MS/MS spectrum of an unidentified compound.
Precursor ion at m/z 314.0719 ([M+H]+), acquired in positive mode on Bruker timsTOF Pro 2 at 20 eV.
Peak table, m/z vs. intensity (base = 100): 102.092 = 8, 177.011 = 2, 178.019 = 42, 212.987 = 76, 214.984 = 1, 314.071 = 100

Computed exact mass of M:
313.0636
Propose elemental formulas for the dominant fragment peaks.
212.987 C10H7Cl2O+, 102.092 C5H12NO+
Elemental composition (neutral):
C15H17Cl2NO2
In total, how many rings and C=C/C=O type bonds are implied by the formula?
7
What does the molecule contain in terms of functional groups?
amide, benzene ring, aryl chloride
Can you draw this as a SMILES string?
O=C(NCC1CCOC1)C1CC1c1cccc(Cl)c1Cl
Proper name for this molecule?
2-(2,3-dichlorophenyl)-N-[(oxolan-3-yl)methyl]cyclopropane-1-carboxamide
